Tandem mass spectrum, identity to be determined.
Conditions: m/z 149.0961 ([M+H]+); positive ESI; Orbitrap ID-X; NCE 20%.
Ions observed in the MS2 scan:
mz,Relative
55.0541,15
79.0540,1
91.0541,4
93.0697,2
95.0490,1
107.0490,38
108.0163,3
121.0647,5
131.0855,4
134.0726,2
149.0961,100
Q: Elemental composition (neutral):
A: C10H12O
Q: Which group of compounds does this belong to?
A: Tropones
Q: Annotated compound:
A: Nezukone
Q: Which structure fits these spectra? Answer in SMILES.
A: CC(C)c1cccc(=O)cc1
